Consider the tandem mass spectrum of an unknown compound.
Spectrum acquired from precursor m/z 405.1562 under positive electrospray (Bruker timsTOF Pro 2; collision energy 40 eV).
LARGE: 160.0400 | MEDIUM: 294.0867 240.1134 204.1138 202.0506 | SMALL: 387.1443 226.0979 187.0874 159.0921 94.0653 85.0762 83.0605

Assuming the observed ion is [M+H]+, M is 405.1562 - 1.0073 = 404.1489 Da.
10 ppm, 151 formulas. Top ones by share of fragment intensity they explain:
C15H20N10O2S -0.5 ppm, 100%
C13H22FN8O4P +0.9 ppm, 100%
C22H20N4O4 +1.2 ppm, 100%
C20H22F2N4OS +1.7 ppm, 100%
C12H18F2N10O4 +2.1 ppm, 100%
Tie-break: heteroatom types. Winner C22H20N4O4 (+1.2 ppm, RDBE 15); runner-up C15H20N10O2S needs more element kinds.
Fragment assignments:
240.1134 C14H14N3O+, loss of C8H7NO3
204.1138 C11H14N3O+, loss of C11H7NO3
202.0506 C11H8NO3+, loss of C11H13N3O
160.0400 C9H6NO2+, loss of C13H15N3O2
159.0921 C10H11N2+, loss of C12H10N2O4
Taken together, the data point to O=C1c2ccccc2C(=O)N1CCC(=O)Nc1c(C)n(C)n(-c2ccccc2)c1=O (C22H20N4O4).
